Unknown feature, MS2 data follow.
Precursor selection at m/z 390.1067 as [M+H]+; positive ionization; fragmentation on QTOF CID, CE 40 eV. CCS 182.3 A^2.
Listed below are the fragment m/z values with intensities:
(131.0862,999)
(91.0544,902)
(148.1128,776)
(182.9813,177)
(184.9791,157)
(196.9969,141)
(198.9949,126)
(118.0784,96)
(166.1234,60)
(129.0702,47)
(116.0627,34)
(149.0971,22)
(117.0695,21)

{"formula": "C20H24BrNO2", "groups": "amide; alcohol; benzene ring; aryl bromide", "smiles": "Cc1cc(CCC(=O)NC(C)C(O)Cc2ccccc2)ccc1Br"}
